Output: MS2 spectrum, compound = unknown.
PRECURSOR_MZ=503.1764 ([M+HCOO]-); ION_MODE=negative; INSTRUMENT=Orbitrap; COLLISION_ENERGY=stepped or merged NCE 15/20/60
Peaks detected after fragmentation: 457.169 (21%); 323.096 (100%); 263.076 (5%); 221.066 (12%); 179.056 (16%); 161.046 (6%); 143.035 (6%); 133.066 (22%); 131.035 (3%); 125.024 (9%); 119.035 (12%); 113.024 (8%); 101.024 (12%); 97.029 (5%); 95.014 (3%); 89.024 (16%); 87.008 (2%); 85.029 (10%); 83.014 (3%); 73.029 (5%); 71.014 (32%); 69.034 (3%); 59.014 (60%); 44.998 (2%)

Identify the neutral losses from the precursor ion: CH2O2 (formic acid from the adduct) to 457.169. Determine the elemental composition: C21H30O11. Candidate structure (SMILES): C1(O)C(Oc2ccc(CC=C)cc2)OC(COC2OC(CO)C(O)C(O)C2O)C(O)C1O. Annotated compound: 2-(hydroxymethyl)-6-[[3,4,5-trihydroxy-6-(4-prop-2-enylphenoxy)oxan-2-yl]methoxy]oxane-3,4,5-triol.
